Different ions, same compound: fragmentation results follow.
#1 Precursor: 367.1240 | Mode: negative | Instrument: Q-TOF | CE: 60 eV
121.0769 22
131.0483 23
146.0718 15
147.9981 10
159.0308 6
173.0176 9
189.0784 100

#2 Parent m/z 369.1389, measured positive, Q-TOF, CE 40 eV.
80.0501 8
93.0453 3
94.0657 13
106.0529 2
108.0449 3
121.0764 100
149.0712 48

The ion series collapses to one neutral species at 368.1313 from 367.1240 as [M-H]-; 368.1316 from 369.1389 as [M+H]+.
Question: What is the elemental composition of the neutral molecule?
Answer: C19H20N4O2S
Question: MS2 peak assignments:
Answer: from the [M-H]- precursor, 173.0176 C9H5N2S-, 146.0718 C8H8N3-, 121.0769 C7H9N2-
Question: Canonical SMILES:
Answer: CCOc1ccccc1-c1csc(NC(=O)c2cn(C)nc2C2CC2)n1
